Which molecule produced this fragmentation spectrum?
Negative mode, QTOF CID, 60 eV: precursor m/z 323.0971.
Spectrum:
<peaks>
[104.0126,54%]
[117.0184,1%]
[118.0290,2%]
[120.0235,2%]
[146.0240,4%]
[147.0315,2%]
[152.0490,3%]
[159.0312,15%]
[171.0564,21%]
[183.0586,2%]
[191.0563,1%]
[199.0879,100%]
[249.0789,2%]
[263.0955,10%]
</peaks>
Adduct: [M-H]-
Neutral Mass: 324.1045
Precursor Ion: C17H15N4OS-
Fragments: 263.0955 C15H11N4O-, 159.0312 C7H3N4O-, 146.0240 C6H2N4O-
Formula: C17H16N4OS
Rdbe: 12
Groups: amide, nitrile, thioether, benzene ring, imidazole
Smiles: N#Cc1c(NC(=O)c2ccc3c(c2)CCCC3)nc2n1CCS2
